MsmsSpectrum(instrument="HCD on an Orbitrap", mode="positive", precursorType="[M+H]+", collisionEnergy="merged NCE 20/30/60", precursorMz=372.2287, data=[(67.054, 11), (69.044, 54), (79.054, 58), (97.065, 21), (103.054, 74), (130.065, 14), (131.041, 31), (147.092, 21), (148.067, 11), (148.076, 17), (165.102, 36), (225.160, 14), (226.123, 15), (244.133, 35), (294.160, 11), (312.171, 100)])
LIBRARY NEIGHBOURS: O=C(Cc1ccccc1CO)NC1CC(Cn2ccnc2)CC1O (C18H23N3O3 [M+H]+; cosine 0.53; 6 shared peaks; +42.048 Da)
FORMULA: C21H29N3O3
SMILES: CC(C)OCc1ccccc1CC(=O)NC1CC(Cn2cccn2)CC1O
